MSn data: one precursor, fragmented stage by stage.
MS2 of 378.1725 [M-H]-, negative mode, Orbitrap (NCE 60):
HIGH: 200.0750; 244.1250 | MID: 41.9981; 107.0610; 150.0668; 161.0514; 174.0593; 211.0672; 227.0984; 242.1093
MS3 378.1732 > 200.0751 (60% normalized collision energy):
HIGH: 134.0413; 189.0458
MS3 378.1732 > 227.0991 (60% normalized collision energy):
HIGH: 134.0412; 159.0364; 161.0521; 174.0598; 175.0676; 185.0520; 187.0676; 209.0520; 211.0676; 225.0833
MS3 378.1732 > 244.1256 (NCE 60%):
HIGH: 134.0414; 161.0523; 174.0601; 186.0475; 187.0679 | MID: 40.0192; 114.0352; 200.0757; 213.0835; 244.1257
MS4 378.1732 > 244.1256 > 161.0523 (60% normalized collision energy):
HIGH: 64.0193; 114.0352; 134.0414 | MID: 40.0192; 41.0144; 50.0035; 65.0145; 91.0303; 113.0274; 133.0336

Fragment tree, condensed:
C21H21FN5O- -(C9H12N3O)-> C12H9FN2-
C21H21FN5O- -(C7H9N3O)-> C14H12FN2-
C21H21FN5O- -(C7H6N2O)-> C14H15FN3- -(C5H9N)-> C9H6FN2-
1. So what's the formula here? C21H22FN5O
2. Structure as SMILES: O=C(CCc1cncnc1)N1CCCCC1c1ncc(-c2cccc(F)c2)[nH]1
3. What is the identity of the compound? 1-{2-[4-(3-fluorophenyl)-1H-imidazol-2-yl]piperidin-1-yl}-3-(pyrimidin-5-yl)propan-1-one
